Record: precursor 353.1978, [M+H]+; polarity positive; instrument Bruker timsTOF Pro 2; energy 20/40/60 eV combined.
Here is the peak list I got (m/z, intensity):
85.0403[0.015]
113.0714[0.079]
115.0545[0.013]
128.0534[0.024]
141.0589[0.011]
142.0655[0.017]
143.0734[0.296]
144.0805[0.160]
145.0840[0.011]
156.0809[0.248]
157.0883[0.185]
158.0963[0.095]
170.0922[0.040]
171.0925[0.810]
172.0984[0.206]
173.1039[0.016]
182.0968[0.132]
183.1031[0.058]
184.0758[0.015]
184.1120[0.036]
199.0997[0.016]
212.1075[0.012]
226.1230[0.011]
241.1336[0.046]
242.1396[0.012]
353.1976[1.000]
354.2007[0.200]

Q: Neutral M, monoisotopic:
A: 352.1899
Q: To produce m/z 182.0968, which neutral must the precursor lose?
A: C7H13N3O2
Q: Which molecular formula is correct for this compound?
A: C20H24N4O2
Q: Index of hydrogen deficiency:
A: 11
Q: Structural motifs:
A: secondary amine, benzene ring, pyridine, pyrazole
Q: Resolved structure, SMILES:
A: CCn1cc(OC2COCC2NCc2ccc3nc(C)ccc3c2)cn1
